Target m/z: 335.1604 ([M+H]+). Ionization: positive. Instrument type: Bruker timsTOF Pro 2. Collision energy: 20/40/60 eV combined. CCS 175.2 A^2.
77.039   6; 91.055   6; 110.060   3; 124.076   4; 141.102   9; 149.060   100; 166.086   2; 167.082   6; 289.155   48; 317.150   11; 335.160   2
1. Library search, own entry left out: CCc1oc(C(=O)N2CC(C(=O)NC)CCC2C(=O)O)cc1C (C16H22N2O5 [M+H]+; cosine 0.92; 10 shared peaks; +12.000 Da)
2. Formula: C17H22N2O5
3. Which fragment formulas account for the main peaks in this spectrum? 317.150 C17H21N2O4+, 289.155 C16H21N2O3+, 167.082 C8H11N2O2+, 149.060 C9H9O2+, 141.102 C7H13N2O+
4. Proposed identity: (2S,5S)-5-(methylcarbamoyl)-1-(4,5,6,7-tetrahydro-2-benzofuran-1-carbonyl)piperidine-2-carboxylic acid
5. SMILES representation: CNC(=O)C1CCC(C(=O)O)N(C(=O)c2occ3c2CCCC3)C1
